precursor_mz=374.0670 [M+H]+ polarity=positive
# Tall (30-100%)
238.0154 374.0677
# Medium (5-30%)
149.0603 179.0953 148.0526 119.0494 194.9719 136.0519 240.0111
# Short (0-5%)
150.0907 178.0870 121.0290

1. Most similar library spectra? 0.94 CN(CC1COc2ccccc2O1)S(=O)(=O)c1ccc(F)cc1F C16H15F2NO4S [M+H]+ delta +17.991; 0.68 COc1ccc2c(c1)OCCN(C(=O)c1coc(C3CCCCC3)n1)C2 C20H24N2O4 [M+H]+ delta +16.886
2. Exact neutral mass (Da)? 373.0596
3. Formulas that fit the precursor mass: C16H14F3NO4S (+0.4 ppm), C10H10F2N9O3P (-4.0 ppm), C16H11F4NO5 (+6.4 ppm), C8H15F4N3O7S (+8.1 ppm); 146 CHNOPSFCl formulas within 10 ppm
4. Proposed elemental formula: C16H14F3NO4S
5. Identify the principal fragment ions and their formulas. 238.0154 C8H7F3NO2S+, 194.9719 C6H2F3O2S+, 150.0907 C9H12NO+, 136.0519 C8H8O2+, 119.0494 C8H7O+
6. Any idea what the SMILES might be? CN(CC1COc2ccccc2O1)S(=O)(=O)c1ccc(F)c(F)c1F
7. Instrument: Bruker timsTOF Pro 2
8. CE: 20 eV
9. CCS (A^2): 164.0
